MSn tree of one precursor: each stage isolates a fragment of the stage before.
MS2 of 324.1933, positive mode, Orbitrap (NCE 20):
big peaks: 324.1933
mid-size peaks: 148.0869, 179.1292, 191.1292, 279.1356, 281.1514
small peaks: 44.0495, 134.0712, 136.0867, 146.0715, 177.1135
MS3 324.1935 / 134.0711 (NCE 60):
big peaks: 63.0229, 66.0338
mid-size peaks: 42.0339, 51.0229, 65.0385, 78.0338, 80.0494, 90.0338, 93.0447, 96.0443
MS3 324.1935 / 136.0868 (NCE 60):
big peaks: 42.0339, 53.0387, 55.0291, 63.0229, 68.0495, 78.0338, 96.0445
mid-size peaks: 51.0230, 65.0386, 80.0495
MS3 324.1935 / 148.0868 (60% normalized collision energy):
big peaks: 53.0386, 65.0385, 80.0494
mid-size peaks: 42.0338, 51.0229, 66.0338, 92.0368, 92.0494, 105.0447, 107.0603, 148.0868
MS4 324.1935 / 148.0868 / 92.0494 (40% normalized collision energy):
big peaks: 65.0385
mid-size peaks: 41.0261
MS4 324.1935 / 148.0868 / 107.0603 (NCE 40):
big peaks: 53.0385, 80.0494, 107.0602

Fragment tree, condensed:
C17H22N7+, minus C10H14N4 gives C7H8N3+
C17H22N7+, minus C10H12N4 gives C7H10N3+
C17H22N7+, minus C9H12N4 gives C8H10N3+, minus C2H4N2 gives C6H6N+
C17H22N7+, minus C9H12N4 gives C8H10N3+, minus C2H3N gives C6H7N2+
adduct: [M+H]+
formula: C17H21N7
smiles: Cc1nc(C2CN(C)CC23CN(c2ccc(C#N)c(C)n2)C3)n[nH]1
